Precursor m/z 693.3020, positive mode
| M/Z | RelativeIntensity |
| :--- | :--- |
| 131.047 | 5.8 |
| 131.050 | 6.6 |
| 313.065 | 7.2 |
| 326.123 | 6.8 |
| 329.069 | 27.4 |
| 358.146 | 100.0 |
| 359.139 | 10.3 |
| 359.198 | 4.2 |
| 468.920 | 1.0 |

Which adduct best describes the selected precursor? [2M+Na]+
Monoisotopic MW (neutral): 335.1569
Formula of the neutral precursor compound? C13H20F3N5O2
Rings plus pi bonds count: 5
Functional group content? methoxy; urea; piperidine; trifluoromethyl
Deduced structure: COCc1nnc(CNC(=O)N2CCCC(C(F)(F)F)C2C)[nH]1
Any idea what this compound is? N-{[5-(methoxymethyl)-4H-1,2,4-triazol-3-yl]methyl}-2-methyl-3-(trifluoromethyl)piperidine-1-carboxamide
Instrument: Bruker timsTOF Pro 2
Energy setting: 60 eV
Collision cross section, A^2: 238.1
